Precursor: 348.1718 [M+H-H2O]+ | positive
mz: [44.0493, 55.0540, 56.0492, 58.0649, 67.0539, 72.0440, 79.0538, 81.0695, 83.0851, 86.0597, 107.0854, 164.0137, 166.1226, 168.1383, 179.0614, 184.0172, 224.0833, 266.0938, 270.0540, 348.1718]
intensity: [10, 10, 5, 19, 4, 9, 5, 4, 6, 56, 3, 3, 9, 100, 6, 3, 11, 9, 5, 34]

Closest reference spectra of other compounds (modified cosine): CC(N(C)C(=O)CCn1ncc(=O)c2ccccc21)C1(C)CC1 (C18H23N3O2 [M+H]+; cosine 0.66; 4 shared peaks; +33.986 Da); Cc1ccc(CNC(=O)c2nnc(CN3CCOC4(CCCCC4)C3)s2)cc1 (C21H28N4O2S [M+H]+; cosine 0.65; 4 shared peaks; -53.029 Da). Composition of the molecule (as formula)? C18H24FN3O4. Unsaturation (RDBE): 8. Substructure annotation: amide; alcohol; urea; benzene ring; morpholine; aryl fluoride. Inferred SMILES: NC(=O)c1cc(NC(=O)N2CCOCC2C2CCCCC2O)ccc1F. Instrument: Orbitrap ID-X. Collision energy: merged NCE 20/30/60.
